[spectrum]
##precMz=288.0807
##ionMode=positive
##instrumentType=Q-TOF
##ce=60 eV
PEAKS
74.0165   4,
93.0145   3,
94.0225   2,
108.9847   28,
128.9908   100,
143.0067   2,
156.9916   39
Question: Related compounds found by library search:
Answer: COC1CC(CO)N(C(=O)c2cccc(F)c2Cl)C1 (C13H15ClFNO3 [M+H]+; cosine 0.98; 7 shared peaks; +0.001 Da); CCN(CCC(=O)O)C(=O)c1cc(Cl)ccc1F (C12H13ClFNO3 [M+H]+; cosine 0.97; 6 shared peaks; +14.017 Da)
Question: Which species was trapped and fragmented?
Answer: [M+H]+
Question: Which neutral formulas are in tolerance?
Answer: C13H15ClFNO3 (+3.4 ppm), C11H11F6NO (-3.7 ppm), C12H18NO3PS (-3.8 ppm), C9H14ClN7S (+5.0 ppm), C14H10FN3O3 (+9.8 ppm); 40 CHNOPSFCl formulas within 10 ppm
Question: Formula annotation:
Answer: C13H15ClFNO3
Question: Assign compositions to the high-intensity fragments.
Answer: 128.9908 C6H3ClF+; 93.0145 C6H2F+
Question: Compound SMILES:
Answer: COC1CC(CO)N(C(=O)c2ccc(Cl)c(F)c2)C1
